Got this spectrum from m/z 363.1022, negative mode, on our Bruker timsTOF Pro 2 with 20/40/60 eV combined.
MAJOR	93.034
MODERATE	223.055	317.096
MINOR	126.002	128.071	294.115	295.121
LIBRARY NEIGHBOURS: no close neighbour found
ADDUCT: [M+HCOO]-
FORMULA: C16H18N2O3S
FRAGMENTS: 317.096 C16H17N2O3S-, 223.055 C10H11N2O2S-, 93.034 C6H5O-
SMILES: CCC(COc1ccccc1)NC(=O)c1cc(C(N)=O)cs1
